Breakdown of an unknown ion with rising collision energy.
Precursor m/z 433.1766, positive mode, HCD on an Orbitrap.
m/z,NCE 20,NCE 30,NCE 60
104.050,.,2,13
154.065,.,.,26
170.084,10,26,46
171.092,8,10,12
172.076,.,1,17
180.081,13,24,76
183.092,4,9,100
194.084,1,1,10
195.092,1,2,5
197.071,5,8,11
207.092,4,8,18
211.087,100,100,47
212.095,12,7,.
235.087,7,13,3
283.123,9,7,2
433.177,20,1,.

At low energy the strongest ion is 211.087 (C13H11N2O+), but at high energy 183.092 (C12H11N2+) outgrows it.
ADDUCT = [M+H]+
FRAGMENTS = 212.095 C13H12N2O+; 211.087 C13H11N2O+; 197.071 C12H9N2O+; 194.084 C13H10N2+; 183.092 C12H11N2+; 171.092 C11H11N2+; 170.084 C11H10N2+; 154.065 C11H8N+
FORMULA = C26H20N6O
SMILES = O=C(Cn1nnc(-c2ccncc2)c1-c1ccccc1)Nc1ccc(-c2ccccc2)cn1
NAME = IWP-O1
